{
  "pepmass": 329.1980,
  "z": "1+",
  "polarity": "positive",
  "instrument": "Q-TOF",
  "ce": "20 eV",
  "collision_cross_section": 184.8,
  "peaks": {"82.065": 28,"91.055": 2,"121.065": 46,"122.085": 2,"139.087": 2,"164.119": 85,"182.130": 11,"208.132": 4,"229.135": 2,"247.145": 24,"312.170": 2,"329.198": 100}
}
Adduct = [M+H]+
Candidate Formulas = C13H27F3N4S (-0.4 ppm), C12H30Cl2N6 (-0.5 ppm), C18H24N4O2 (+2.4 ppm), C13H30FN2O4P (-6.1 ppm), C11H29FN6S2 (+8.6 ppm); 30 CHNOPSFCl formulas within 10 ppm
Formula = C18H24N4O2
Fragments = 247.145 C14H19N2O2+; 164.119 C9H14N3+; 121.065 C8H9O+; 82.065 C5H8N+
Diagnostic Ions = 91.055 = benzyl/tropylium
Smiles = COc1ccccc1CNC(=O)C(C)N1CC(n2cc(C)cn2)C1
